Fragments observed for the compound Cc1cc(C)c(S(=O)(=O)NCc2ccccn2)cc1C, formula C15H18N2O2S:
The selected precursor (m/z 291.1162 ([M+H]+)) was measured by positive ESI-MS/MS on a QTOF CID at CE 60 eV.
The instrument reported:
77.0386 31 C6H5+
79.0542 10
91.0544 100
103.0546 19 C8H7+
104.0621 23 C8H8+
115.0543 14
117.0703 17 C9H9+
119.0858 18 C9H11+
CCS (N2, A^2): 168.3
